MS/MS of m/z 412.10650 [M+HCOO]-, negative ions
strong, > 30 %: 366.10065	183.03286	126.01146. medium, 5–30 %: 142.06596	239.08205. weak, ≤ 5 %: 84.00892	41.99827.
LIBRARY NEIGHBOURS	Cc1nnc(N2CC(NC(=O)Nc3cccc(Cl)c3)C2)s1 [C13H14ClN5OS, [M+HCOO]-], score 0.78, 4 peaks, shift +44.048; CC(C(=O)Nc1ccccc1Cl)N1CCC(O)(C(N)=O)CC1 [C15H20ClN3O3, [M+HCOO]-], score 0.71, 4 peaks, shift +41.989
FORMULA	C20H18ClN3O2
FRAGMENTS	366.10065 C20H17ClN3O2-, 239.08205 C14H11N2O2-, 183.03286 C8H8ClN2O-, 142.06596 C10H8N-, 126.01146 C6H5ClN-
NEUTRAL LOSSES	CH2O2 (formic acid from the adduct) to 366.10065
RDBE	13
NAME	N-{[(4-chlorophenyl)carbamoyl]methyl}-3-(quinolin-2-yl)propanamide
SMILES	O=C(CCc1ccc2ccccc2n1)NCC(=O)Nc1ccc(Cl)cc1
INSTRUMENT	Orbitrap ID-X, MSn scans merged into one pseudo-MS2
COLLISION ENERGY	NCE 15/20/40/60 merged
